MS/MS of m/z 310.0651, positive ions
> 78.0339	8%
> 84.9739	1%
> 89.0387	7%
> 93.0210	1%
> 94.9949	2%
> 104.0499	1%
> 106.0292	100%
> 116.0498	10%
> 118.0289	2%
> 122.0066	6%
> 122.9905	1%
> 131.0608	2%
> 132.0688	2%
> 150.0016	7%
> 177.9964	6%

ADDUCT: [M+H]+
CANDIDATE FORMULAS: C9H16F4NO2PS (+0.9 ppm), C11H14F3N3S2 (-1.0 ppm), C10H17Cl2N5S (-1.1 ppm), C16H11N3O2S (+2.0 ppm), C10H11ClF3N5O (-8.4 ppm); 65 CHNOPSFCl formulas within 10 ppm
FORMULA: C16H11N3O2S
GROUPS: amide; benzene ring; indole; furan; thiazole
SMILES: O=C(Nc1cccc2[nH]ccc12)c1csc(-c2ccco2)n1
NAME: 2-(furan-2-yl)-N-(1H-indol-4-yl)-1,3-thiazole-4-carboxamide
INSTRUMENT: Bruker timsTOF Pro 2
COLLISION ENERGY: 60 eV
CCS: 169.6
